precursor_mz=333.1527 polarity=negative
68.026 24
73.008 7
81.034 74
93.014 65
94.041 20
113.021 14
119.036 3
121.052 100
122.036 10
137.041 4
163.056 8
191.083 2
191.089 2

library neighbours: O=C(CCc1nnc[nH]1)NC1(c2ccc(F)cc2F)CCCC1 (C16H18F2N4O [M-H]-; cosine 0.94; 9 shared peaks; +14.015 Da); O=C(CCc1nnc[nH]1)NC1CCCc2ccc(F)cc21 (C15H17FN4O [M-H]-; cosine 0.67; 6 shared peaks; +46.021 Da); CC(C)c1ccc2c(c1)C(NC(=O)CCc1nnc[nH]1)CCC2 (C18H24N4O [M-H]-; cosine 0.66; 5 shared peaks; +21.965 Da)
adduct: [M-H]-
candidate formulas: C17H20F2N4O (-1.6 ppm), C12H26N6OS2 (-2.9 ppm), C15H28ClN2O2P (+6.8 ppm); 42 CHNOPSFCl formulas within 10 ppm
formula: C17H20F2N4O
fragments: 122.036 C5H4N3O-, 121.052 C5H5N4-, 113.021 C6H3F2-, 94.041 C4H4N3-, 93.014 C6H2F-, 73.008 C6H-, 68.026 C2H2N3-
smiles: O=C(CCc1nnc[nH]1)NC1(c2ccc(F)cc2F)CCCCC1
instrument: Bruker timsTOF Pro 2
collision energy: 60 eV
ccs: 174.6
